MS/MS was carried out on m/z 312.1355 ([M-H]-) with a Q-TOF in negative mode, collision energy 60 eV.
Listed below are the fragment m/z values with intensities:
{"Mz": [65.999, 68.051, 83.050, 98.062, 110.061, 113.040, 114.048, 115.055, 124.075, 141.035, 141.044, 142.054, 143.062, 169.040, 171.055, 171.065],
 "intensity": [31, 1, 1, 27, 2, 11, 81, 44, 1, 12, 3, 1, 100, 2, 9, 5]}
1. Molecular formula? C17H19N3O3
2. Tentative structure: O=C(OCCN1CCCCC1=O)c1c[nH]nc1-c1ccccc1
3. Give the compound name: 2-(2-oxopiperidin-1-yl)ethyl 3-phenyl-1H-pyrazole-4-carboxylate
